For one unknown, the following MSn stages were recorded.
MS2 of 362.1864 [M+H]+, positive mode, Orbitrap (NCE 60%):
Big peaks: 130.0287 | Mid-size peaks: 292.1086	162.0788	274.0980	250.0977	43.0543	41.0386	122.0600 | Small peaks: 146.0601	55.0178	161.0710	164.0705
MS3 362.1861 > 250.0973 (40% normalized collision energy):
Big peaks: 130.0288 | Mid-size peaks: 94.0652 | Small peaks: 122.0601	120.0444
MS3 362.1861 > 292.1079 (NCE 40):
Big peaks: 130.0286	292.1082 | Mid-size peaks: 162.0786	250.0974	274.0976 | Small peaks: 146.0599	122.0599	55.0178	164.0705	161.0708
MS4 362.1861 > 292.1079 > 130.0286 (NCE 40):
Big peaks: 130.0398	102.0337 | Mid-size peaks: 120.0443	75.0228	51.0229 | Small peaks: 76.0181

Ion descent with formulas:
C22H24N3O2+ -(C7H12O)-> C15H12N3O+
C22H24N3O2+ -(C5H10)-> C17H14N3O2+ -(C9H10N2O)-> C8H4NO+
Q: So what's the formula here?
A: C22H23N3O2
Q: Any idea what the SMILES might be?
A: c1cc(C#N)ccc1C(=O)Nc1ccc2c(c1)CCC(=O)N2CCC(C)C
